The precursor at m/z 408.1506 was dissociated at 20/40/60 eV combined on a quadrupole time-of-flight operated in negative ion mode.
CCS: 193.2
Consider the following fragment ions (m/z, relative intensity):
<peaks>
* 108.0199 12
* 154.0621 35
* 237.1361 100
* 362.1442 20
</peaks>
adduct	[M+HCOO]-
formula	C14H20F3N5O3
name	ethyl 3-imino-2-{1-[(2,2,2-trifluoroethyl)carbamoyl]piperidin-4-yl}-2,3-dihydro-1H-pyrazole-4-carboxylate
smiles	CCOC(=O)c1c[nH]n(C2CCN(C(=O)NCC(F)(F)F)CC2)c1=N
